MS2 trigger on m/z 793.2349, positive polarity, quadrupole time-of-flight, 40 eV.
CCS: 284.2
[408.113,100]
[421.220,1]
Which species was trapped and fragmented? [2M+Na]+
Neutral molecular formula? C20H17F2N3O3
